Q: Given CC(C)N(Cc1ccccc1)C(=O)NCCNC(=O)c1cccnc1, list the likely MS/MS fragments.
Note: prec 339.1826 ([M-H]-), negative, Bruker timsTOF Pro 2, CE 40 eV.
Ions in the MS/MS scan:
77.0398 330 C6H5-
78.0350 259 C5H4N-
121.0407 522 C6H5N2O-
164.0831 999 C8H10N3O-
